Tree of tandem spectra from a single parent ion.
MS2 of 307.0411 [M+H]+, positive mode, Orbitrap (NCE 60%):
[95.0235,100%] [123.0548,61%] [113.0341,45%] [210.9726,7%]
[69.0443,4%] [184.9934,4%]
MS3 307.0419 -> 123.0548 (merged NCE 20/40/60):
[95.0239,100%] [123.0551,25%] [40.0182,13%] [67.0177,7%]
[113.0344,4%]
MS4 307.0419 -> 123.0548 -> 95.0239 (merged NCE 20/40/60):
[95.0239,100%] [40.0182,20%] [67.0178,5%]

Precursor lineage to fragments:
C13H12ClN4OS+ -(C7H5ClN2S)-> C6H7N2O+ -(C2H4)-> C4H3N2O+
1. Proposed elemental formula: C13H11ClN4OS
2. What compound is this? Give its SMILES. CCn1nccc1C(=O)Nc1nc2c(Cl)cccc2s1
